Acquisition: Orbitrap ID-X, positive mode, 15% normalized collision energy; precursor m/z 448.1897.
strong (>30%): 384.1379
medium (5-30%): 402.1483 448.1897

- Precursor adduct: [M+H]+
- Molecular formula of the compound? C22H29N3O5S
- In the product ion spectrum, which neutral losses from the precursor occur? C2H6O (ethanol) to 402.1483
- Translate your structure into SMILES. c1ccc(CNC(=O)C2CCN(S(=O)(=O)c3c(C)[nH]c(C)c3C(=O)OCC)CC2)cc1
- What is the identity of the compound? ETHYL 4-{[4-(BENZYLCARBAMOYL)PIPERIDIN-1-YL]SULFONYL}-2,5-DIMETHYL-1H-PYRROLE-3-CARBOXYLATE
